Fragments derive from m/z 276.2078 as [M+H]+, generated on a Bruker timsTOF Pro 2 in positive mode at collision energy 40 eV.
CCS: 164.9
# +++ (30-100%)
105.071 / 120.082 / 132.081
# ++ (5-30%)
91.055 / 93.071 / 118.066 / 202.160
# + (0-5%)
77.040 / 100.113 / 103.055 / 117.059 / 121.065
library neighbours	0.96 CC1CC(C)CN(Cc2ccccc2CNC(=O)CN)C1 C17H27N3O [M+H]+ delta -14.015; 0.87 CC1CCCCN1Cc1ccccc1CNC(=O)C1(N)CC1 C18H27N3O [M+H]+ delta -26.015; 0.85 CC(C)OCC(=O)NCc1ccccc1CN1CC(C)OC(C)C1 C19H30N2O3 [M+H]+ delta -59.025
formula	C16H25N3O
precursor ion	C16H26N3O+
rdbe	6
groups	amide; primary amine; tertiary amine; benzene ring; piperidine
smiles	CC1CCCN(Cc2ccccc2CNC(=O)CN)C1
name	2-amino-N-({2-[(3-methylpiperidin-1-yl)methyl]phenyl}methyl)acetamide
